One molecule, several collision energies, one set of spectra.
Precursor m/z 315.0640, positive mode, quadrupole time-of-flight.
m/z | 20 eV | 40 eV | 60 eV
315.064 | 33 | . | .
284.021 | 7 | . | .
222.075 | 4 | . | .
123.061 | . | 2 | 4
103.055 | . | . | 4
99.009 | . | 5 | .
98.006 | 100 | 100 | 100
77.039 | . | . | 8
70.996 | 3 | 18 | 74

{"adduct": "[M+H]+", "formula": "C13H15FN2O2S2", "smiles": "c1(S(=O)(=O)N(C)Cc2cscn2)cc(C)c(F)c(C)c1", "name": "4-fluoro-N,3,5-trimethyl-N-[(1,3-thiazol-4-yl)methyl]benzene-1-sulfonamide"}
